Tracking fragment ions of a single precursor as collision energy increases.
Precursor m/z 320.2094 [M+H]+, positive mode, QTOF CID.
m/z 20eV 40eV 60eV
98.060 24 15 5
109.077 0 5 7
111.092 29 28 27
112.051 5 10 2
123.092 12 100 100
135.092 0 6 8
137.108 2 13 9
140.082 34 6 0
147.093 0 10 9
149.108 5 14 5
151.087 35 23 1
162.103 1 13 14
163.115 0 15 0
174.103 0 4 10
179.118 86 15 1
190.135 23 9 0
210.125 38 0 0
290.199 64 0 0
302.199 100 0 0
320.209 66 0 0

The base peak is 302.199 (C16H24N5O+) when the collision energy is low and 123.092 (C7H11N2+) when it is high.
Elemental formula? C16H25N5O2
Assigned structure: C(C)Cc1nc(CNC2CCOC2c2c(C)nn(C)c2C)no1
